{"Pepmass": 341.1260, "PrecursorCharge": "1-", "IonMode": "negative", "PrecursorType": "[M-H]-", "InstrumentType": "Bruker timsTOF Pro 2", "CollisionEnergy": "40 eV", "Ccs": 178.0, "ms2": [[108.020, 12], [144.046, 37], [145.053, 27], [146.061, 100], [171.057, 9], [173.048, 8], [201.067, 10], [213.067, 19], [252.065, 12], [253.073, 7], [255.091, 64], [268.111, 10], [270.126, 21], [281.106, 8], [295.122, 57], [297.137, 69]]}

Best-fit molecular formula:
C17H18N4O4
SMILES:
CC(C)(C(=O)O)n1cc(NC(=O)c2ccc3c(c2)CCC(=O)N3)cn1
